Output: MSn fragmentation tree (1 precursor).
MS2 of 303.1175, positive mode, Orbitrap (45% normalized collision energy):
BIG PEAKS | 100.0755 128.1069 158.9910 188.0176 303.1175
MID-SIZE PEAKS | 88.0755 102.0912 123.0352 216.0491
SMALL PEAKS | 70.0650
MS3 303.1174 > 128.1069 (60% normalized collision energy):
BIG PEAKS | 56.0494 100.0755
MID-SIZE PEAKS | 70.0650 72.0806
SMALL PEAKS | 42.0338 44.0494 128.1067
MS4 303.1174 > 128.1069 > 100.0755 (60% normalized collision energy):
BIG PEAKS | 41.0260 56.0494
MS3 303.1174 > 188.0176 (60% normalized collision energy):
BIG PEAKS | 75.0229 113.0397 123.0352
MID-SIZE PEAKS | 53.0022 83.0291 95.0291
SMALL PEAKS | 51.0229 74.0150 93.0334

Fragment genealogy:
C13H20FN2O3S+ -(C6H6FNO2S)-> C7H14NO+ -(C2H4)-> C5H10NO+
C13H20FN2O3S+ -(C6H13NO)-> C7H7FNO2S+
What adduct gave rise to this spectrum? [M+H]+. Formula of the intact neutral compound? C13H19FN2O3S. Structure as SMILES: O=S(=O)(NCCCN1CCOCC1)c1ccccc1F.
